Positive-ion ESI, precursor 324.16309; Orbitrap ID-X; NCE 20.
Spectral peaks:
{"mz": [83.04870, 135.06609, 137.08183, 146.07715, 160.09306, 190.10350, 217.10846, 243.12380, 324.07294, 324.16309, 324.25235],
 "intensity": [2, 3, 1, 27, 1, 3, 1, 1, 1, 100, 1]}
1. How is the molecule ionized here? [M+H]+
2. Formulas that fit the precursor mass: C15H19F2N5O (+0.1 ppm), C15H27F2NS2 (+1.6 ppm), C12H20F3N5O2 (-3.4 ppm), C12H26ClN5OS (+3.6 ppm), C14H23F2NO5 (+4.3 ppm); 14 CHNOPSFCl formulas within 5 ppm
3. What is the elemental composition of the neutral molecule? C15H19F2N5O
4. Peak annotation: 146.07715 C7H10F2N+; 135.06609 C6H7N4+
5. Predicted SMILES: Cc1cncnc1-c1noc(CC2CCN(CC(F)F)CC2)n1
